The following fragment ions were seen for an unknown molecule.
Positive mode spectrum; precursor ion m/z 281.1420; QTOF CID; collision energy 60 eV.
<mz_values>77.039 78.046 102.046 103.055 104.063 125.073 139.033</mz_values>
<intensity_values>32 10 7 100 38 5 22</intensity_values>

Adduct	[M+H]+
Formula	C15H21ClN2O
Smiles	CCC(N)C(=O)N(C1CC1)C(C)c1ccc(Cl)cc1
